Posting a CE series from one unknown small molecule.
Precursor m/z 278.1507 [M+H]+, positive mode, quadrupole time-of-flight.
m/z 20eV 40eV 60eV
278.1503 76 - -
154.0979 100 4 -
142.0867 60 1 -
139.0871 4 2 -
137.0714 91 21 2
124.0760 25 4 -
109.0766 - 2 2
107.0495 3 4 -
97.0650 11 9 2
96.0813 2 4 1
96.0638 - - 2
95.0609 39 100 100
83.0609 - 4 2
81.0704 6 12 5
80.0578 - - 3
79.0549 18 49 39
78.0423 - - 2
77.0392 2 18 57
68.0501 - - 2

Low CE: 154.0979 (C7H12N3O+) most intense. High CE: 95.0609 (C5H7N2+) most intense.
{"fragments": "154.0979 C7H12N3O+, 142.0867 C7H12NO2+, 137.0714 C7H9N2O+, 124.0760 C7H10NO+, 97.0650 C6H9O+, 95.0609 C5H7N2+, 81.0704 C6H9+, 79.0549 C6H7+", "formula": "C14H19N3O3", "smiles": "C1C2C(NC(=O)CCc3cnn(C)c3)CC(C(=O)O)C12"}
